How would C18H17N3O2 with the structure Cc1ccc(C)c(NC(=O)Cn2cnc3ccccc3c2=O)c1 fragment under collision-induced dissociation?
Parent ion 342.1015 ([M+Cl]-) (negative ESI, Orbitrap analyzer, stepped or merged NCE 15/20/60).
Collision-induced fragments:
MID-SIZE PEAKS (5-30%): 159.0561
BIG PEAKS (30-100%): 145.0402 306.1249
